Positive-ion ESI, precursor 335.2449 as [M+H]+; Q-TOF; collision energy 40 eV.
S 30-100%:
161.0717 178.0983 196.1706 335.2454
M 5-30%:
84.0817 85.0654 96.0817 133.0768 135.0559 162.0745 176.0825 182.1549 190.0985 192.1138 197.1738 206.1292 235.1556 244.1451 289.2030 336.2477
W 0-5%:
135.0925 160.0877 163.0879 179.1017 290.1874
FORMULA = C18H30N4O2
SMILES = CCOC1CC(CN2CCCCC2c2[nH]ncc2C(=O)N(C)C)C1
